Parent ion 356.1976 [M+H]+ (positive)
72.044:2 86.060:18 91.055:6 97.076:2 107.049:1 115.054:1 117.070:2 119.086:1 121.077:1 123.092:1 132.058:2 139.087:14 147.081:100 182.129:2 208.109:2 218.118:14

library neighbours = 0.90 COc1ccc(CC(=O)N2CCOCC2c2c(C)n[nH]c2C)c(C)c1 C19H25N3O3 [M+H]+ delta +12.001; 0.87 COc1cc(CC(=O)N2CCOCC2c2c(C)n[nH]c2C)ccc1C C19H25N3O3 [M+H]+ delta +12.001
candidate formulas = C20H25N3O3 (+2.1 ppm), C10H26FN9O2S (-3.1 ppm), C14H26N7O2P (+5.0 ppm), C12H30ClN7OS (-5.0 ppm), C15H34ClN3S2 (+5.8 ppm); 42 CHNOPSFCl formulas within 10 ppm
formula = C20H25N3O3
groups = amide; methoxy; benzene ring; morpholine; pyrazole
smiles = COc1ccc2c(c1)C(C(=O)N1CCOCC1c1c(C)n[nH]c1C)CC2
instrument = Bruker timsTOF Pro 2
collision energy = 40 eV
ccs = 179.6
